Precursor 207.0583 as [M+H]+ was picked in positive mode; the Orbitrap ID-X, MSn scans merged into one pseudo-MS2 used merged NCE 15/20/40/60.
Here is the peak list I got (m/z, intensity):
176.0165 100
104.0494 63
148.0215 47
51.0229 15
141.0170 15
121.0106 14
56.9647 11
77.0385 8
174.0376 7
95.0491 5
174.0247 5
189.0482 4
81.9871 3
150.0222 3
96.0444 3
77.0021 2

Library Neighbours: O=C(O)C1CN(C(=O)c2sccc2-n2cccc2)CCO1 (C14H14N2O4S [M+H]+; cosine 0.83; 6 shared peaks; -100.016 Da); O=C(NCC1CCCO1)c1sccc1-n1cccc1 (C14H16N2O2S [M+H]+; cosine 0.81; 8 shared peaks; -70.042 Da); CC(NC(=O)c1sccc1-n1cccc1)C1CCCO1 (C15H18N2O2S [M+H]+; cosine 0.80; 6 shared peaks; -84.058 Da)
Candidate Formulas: C9H12ClFO2 (+0.2 ppm), C8H12FO3P (+1.0 ppm), C10H10N2OS (-1.7 ppm); 6 CHNOPSFCl formulas within 5 ppm
Formula: C10H10N2OS
Fragments: 189.0482 C10H9N2S+; 176.0165 C9H6NOS+; 174.0247 C9H6N2S+; 148.0215 C8H6NS+; 51.0229 C4H3+
Smiles: C(=O)(NC)c1sccc1-n1cccc1
